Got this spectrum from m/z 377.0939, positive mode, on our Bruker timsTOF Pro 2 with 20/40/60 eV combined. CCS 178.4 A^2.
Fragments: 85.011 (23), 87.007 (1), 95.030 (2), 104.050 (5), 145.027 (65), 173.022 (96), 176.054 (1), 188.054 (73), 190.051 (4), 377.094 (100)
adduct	[M+H]+
neutral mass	376.0857
formula	C19H15F3N2OS
fragments	173.022 C8H4F3O+; 145.027 C7H4F3+; 104.050 C7H6N+
smiles	O=C(NCCc1csc(-c2ccccc2)n1)c1ccccc1C(F)(F)F
name	N-[2-(2-phenyl-1,3-thiazol-4-yl)ethyl]-2-(trifluoromethyl)benzamide
